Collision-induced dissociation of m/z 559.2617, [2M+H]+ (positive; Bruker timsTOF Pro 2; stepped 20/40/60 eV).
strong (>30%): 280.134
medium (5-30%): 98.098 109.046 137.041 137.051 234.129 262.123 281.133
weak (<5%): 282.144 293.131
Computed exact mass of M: 279.1271. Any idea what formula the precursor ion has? C30H37F2N2O6+. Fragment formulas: 280.134 C15H19FNO3+; 234.129 C14H17FNO+; 98.098 C6H12N+. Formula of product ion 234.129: C14H17FNO+. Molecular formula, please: C15H18FNO3. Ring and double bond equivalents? 7. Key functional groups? carboxylic acid; amide; benzene ring; piperidine; aryl fluoride. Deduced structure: Cc1cc(F)cc(C(=O)N2CCCC(C)C2C(=O)O)c1.
